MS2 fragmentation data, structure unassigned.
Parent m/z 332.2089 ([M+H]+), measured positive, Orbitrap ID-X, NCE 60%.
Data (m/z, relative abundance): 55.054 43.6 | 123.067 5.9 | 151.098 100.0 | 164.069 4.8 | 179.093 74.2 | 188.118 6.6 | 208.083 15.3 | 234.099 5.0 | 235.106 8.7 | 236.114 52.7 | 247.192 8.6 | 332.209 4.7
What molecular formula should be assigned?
C17H25N5O2
Identify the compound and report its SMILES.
CC1CCC(N2CCCn3c2nc2c3c(=O)n(C)c(=O)n2C)CC1
